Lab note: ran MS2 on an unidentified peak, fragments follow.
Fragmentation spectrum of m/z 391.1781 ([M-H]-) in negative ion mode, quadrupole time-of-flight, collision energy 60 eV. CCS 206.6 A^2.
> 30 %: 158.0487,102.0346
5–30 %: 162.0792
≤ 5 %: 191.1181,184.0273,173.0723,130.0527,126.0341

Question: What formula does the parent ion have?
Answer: C22H23N4O3-
Question: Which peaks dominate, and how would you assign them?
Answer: 162.0792 C9H10N2O-, 158.0487 C9H6N2O-, 102.0346 C7H4N-
Question: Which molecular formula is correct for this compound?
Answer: C22H24N4O3
Question: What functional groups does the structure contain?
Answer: amide, benzene ring
Question: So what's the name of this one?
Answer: N,N-diethyl-4-[2-(3-methyl-4-oxo-3,4-dihydrophthalazin-1-yl)acetamido]benzamide
Question: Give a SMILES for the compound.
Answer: CCN(CC)C(=O)c1ccc(NC(=O)Cc2nn(C)c(=O)c3ccccc23)cc1
